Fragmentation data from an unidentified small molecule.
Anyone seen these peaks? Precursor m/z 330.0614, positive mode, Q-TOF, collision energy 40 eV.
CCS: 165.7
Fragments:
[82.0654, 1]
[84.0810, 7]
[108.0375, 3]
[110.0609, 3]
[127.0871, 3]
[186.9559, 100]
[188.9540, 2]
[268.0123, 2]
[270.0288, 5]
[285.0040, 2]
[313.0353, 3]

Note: [M+H]+ assumed; M = 330.0614 - 1.0073 = 329.0541 Da.
The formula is C13H17BrFN3O (+0.7 ppm, RDBE 6).
Interpreting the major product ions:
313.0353 C13H15BrFN2O+, loss of ammonia (H3N)
270.0288 C12H14BrFN+, loss of CH4N2O
186.9559 C7H5BrF+, loss of C6H13N3O
84.0810 C5H10N+, loss of C8H8BrFN2O; tetrahydropyridinium (piperidine type)
Give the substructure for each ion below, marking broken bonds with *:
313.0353 *C(=O)N1CCC(NCc2cc(Br)ccc2F)CC1
270.0288 *CCC(CC*)NCc1cc(Br)ccc1F
186.9559 *Cc1cc(Br)ccc1F
84.0810 *C1CCN(*)CC1
The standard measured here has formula C13H17BrFN3O and structure NC(=O)N1CCC(NCc2cc(Br)ccc2F)CC1.
